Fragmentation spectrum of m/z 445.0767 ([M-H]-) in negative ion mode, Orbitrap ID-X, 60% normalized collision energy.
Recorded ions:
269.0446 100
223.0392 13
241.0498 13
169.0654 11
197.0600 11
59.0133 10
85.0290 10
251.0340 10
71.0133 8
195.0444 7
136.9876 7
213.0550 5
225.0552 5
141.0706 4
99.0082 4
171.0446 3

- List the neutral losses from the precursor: C6H8O6 (an anhydro-hexuronic acid) to 269.0446
- Suggest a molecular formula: C21H18O11
- Title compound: Baicalin
- Give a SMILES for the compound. Oc1c(OC2OC(C(=O)O)C(O)C(O)C2O)cc2oc(-c3ccccc3)cc(=O)c2c1O
- Genus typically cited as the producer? Scutellaria
